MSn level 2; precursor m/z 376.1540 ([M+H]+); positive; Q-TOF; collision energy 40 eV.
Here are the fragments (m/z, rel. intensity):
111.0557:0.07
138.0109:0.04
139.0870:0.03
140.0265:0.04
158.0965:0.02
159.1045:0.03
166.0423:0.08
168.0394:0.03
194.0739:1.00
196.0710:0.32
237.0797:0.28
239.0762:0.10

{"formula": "C18H22ClN5O2", "smiles": "Cc1noc(C2CN(C(=O)NC3CCCN(c4ccccc4Cl)C3)C2)n1", "name": "N-[1-(2-chlorophenyl)piperidin-3-yl]-3-(3-methyl-1,2,4-oxadiazol-5-yl)azetidine-1-carboxamide"}
